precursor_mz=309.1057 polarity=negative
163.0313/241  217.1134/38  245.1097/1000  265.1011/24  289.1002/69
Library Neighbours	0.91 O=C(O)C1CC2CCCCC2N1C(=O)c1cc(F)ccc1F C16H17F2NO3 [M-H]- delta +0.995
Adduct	[M-H]-
Neutral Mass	310.1129
Candidate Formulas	C15H16F2N2O3 (+0.3 ppm), C11H20F5O2P (+2.8 ppm), C18H15FN2O2 (+3.9 ppm), C11H23N2O4PS (+4.4 ppm), C13H21F2O4P (-5.1 ppm); 47 CHNOPSFCl formulas within 10 ppm
Formula	C15H16F2N2O3
Fragments	289.1002 C15H14FN2O3-; 245.1097 C14H14FN2O-; 163.0313 C8H4FN2O-
Smiles	O=C(O)C1CC2CCCCC2N1C(=O)c1ncc(F)cc1F
Instrument	Bruker timsTOF Pro 2
Collision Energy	20 eV
Ccs	250.1
